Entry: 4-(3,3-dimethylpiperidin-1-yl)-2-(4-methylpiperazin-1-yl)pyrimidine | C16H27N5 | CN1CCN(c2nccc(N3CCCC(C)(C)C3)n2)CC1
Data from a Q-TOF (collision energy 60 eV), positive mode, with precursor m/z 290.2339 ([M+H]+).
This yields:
Tall (> 30 %): m/z 233.177,149.083,137.083,121.064,163.099
Medium (5–30 %): m/z 136.075,217.146,175.099,189.114,95.061,219.162,135.067,120.056,259.193,136.088,203.130,231.161,94.041,161.083,109.064
